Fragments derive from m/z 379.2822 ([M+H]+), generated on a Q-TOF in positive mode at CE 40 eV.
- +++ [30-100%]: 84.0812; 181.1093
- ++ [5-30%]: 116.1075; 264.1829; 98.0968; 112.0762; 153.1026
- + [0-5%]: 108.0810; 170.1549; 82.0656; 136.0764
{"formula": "C19H34N6O2", "smiles": "Cc1c(C(=O)NCC(C)(C)N2CC(C)OC(C)C2)nnn1C1CCNCC1"}
